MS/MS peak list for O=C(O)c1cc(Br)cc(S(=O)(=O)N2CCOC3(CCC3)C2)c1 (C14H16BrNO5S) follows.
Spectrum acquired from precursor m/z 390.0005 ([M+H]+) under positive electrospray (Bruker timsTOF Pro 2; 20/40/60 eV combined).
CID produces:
67.0542/16[C5H7+] 81.0568/8[C5H7N+] 82.0651/15[C5H8N+] 83.0734/17[C5H9N+] 96.0812/94[C6H10N+] 98.0598/12[C5H8NO+] 110.0950/12[C7H12N+] 127.0998/100[C7H13NO+] 142.0851/10 142.9497/23 144.9512/8 198.9387/30[C7H4BrO2+] 200.9376/39 305.9425/19[C9H9BrNO4S+] 390.0008/10[C14H17BrNO5S+]
